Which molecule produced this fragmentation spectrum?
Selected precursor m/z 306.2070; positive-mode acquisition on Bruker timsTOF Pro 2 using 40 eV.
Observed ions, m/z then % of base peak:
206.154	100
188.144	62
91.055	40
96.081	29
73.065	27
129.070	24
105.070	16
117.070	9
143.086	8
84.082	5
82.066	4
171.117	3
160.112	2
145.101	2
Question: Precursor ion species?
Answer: [M+H]+
Question: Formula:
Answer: C18H27NO3
Question: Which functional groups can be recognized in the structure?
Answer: amide, alcohol, benzene ring, piperidine
Question: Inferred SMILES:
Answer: CC(C)(CO)C(=O)N1CCCC(CO)(Cc2ccccc2)C1
